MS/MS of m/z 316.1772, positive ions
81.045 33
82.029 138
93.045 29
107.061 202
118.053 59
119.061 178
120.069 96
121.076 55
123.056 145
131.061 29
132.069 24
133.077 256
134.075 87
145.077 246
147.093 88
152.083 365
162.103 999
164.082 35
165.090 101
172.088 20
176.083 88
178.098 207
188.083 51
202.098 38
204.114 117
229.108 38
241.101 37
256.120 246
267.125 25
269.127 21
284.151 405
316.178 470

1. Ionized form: [M+H]+
2. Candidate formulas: C16H21N5O2 (+1.3 ppm), C13H25ClF3N3 (+3.2 ppm), C9H26FN7S2 (+7.6 ppm); 24 CHNOPSFCl formulas within 10 ppm
3. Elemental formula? C16H21N5O2
4. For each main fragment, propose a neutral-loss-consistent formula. 284.151 C15H18N5O+, 256.120 C13H14N5O+, 162.103 C9H12N3+, 152.083 C7H10N3O+, 133.077 C8H9N2+
5. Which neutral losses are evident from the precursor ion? CH4O (methanol) to 284.151
6. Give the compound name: 4-methoxy-2-(methoxymethyl)-6-[4-(pyrimidin-2-yl)piperidin-1-yl]pyrimidine
7. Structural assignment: COCc1nc(OC)cc(N2CCC(c3ncccn3)CC2)n1
8. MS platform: Bruker timsTOF Pro 2
9. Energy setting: 40 eV
10. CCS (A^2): 178.7
